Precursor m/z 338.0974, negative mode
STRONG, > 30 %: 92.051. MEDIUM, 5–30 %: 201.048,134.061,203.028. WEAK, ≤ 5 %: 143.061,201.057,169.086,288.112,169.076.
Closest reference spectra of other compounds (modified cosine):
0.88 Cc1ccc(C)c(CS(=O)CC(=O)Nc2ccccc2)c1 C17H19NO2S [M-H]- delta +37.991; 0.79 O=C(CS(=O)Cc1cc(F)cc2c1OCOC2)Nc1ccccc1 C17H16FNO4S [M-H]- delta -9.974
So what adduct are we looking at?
[M-H]-
Neutral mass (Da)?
339.1041
Anyone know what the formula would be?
C18H17N3O2S
What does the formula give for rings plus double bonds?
12
What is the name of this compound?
N-phenyl-2-{[4-(1H-pyrazol-1-yl)phenyl]methanesulfinyl}acetamide
Resolved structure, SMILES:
O=C(CS(=O)Cc1ccc(-n2cccn2)cc1)Nc1ccccc1
Instrument:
Bruker timsTOF Pro 2
CE:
40 eV
CCS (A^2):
184.8
